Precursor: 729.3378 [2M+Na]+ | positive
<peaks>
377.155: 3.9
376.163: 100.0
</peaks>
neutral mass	353.1739
formula	C20H23N3O3
fragments	376.163 C20H23N3NaO3+
rdbe	11
instrument	Bruker timsTOF Pro 2
collision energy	20 eV
ccs	267.3
